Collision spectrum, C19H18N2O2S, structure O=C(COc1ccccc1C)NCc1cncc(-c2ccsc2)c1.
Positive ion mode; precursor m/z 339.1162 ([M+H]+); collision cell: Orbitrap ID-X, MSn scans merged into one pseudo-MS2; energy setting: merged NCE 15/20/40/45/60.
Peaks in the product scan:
productMz = 78.0337 I = 0.04 ion = C5H4N+
productMz = 91.0541 I = 0.04 ion = C7H7+
productMz = 96.0443 I = 0.03
productMz = 130.0650 I = 0.03 ion = C9H8N+
productMz = 147.0261 I = 0.05
productMz = 156.0680 I = 0.02
productMz = 162.0371 I = 0.13 ion = C9H8NS+
productMz = 173.0294 I = 0.03 ion = C10H7NS+
productMz = 174.0371 I = 0.06 ion = C10H8NS+
productMz = 175.0450 I = 0.30 ion = C10H9NS+
productMz = 188.0401 I = 0.03 ion = C10H8N2S+
productMz = 189.0479 I = 0.70 ion = C10H9N2S+
productMz = 202.0320 I = 0.08 ion = C11H8NOS+
productMz = 231.0587 I = 0.03 ion = C12H11N2OS+
productMz = 232.0664 I = 0.04 ion = C12H12N2OS+
productMz = 339.1159 I = 1.00 ion = C19H19N2O2S+
